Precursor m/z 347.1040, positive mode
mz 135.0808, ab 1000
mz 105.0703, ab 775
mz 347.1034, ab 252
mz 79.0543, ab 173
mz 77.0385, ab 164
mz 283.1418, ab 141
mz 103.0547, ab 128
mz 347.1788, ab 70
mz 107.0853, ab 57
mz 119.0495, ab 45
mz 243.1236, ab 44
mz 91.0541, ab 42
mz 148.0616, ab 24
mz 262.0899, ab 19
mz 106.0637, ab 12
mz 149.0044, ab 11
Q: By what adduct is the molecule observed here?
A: [M+Na]+
Q: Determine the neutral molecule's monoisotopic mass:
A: 324.1144
Q: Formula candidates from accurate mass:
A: C15H20N2O4S (+1.2 ppm), C11H19F2N4O3P (-4.6 ppm), C13H19F3N2O2S (+8.8 ppm); 59 CHNOPSFCl formulas within 10 ppm
Q: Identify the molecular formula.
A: C15H20N2O4S
Q: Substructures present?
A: sulfone; methoxy; benzene ring
Q: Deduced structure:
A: COc1ccc(C)cc1CS(=O)(=O)Cc1nnc(C(C)C)o1
Q: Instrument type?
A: Bruker timsTOF Pro 2
Q: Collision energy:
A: 20/40/60 eV combined
Q: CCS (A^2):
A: 180.9
